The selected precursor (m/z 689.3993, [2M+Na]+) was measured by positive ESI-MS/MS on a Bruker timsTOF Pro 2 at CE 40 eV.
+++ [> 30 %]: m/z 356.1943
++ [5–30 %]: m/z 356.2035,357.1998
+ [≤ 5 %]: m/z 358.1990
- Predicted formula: C18H27N3O3
- Precursor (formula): C36H54N6NaO6+
- Anyone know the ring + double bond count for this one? 7
- Which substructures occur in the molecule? urea, pyridine, piperidine
- 2D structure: CCOC1CCN(C(=O)NCc2ccnc(OCC3CC3)c2)CC1
